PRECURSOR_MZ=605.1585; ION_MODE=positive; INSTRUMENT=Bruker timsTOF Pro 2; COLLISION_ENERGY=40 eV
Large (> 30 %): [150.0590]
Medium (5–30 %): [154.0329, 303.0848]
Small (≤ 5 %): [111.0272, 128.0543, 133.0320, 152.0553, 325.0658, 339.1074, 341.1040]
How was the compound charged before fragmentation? [2M+H]+. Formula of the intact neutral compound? C12H18N2O3S2. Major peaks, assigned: 154.0329 C7H8NOS+; 150.0590 C5H12NO2S+; 111.0272 C6H7S+. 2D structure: C1CCC(NC(=O)NCCc2cccs2)CS1(=O)=O.
